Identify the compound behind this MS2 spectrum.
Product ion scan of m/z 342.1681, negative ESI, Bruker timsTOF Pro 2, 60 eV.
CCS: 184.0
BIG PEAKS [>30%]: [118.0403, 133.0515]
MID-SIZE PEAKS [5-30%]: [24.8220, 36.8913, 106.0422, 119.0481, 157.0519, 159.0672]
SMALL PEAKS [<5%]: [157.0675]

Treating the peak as [M+HCOO]- leaves a neutral of 342.1681 - 44.9982 = 297.1699 Da.
Within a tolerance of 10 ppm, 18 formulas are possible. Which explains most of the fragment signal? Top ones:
C15H19N7 -1.0 ppm, 88%
C14H23N3O4 +3.5 ppm, 87%
C12H20FN7O -4.8 ppm, 83%
C14H24ClN5 -7.2 ppm, 77%
C15H24FN3S +8.1 ppm, 88%
Equal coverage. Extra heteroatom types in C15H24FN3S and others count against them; C15H19N7 stands (-1.0 ppm, RDBE 10).
Major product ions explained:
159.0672 C8H7N4-, loss of C8H13N3O2
157.0519 C8H5N4-, loss of C8H15N3O2
133.0515 C6H5N4-, loss of C10H15N3O2
118.0403 C6H4N3-, loss of C10H16N4O2
106.0422 C5H4N3-, loss of C11H16N4O2
With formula C15H19N7, the structure that explains the spectrum is C1C(Nc2ccc3nccn3n2)CCN1Cc1cncn1C.
